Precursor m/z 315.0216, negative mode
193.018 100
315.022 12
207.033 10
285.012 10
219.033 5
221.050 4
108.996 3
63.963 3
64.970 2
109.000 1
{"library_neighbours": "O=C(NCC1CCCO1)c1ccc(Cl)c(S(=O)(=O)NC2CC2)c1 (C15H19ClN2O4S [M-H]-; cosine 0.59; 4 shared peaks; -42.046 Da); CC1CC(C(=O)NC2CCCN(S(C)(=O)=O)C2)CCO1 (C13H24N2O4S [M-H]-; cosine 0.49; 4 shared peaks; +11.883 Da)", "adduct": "[M-H]-", "candidate_formulas": "C6H12ClF3N2O7 (+1.1 ppm), C12H13ClN2O4S (+1.3 ppm), C8H12ClF2N4O3P (-4.7 ppm), C18H8ClF3 (+7.0 ppm), C14H11ClF2O4 (-8.0 ppm); 88 CHNOPSFCl formulas within 10 ppm", "formula": "C12H13ClN2O4S", "neutral_losses": "CH2O (formaldehyde) to 285.012", "smiles": "CC(c1nc(-c2ccc(Cl)cc2)no1)S(=O)(=O)CCO", "instrument": "Bruker timsTOF Pro 2", "collision_energy": "stepped 20/40/60 eV", "ccs": "169.4"}
